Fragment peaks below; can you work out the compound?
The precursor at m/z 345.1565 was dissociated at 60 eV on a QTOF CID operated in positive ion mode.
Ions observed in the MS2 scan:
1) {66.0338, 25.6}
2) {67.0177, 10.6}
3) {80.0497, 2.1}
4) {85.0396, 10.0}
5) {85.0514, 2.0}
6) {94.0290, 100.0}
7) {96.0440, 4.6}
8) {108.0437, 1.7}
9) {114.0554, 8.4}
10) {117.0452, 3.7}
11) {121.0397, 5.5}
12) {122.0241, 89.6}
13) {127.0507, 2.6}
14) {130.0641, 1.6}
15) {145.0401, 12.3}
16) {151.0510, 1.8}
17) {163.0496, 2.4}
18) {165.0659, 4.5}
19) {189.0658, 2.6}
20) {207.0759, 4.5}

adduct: [M+H]+
fragments: 122.0241 C6H4NO2+; 94.0290 C5H4NO+; 66.0338 C4H4N+
formula: C17H20N4O4
smiles: Cc1nnc(C2CN(C(=O)c3ccnc(OC4CCC4)c3)CCO2)o1
